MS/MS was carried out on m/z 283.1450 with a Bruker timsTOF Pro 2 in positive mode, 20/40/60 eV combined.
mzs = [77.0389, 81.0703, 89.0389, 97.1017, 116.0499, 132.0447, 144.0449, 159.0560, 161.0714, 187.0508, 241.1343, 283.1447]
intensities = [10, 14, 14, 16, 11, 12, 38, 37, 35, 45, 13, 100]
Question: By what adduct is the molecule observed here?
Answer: [M+H-H2O]+
Question: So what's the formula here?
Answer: C17H20N2O3
Question: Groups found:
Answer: amide, alcohol, benzene ring
Question: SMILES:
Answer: O=C(CC1(O)CCCCC1)Nc1cccc(-c2ncco2)c1
